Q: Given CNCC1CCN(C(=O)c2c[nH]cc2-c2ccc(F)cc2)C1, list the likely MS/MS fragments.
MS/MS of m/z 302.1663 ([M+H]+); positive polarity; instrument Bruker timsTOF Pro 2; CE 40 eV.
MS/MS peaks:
MZ RA annotation
84.081 0.22 C5H10N+
115.123 0.30 C6H15N2+
133.045 0.15
160.056 0.27 C10H7FN+
188.051 1.00 C11H7FNO+
CCS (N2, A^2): 165.6
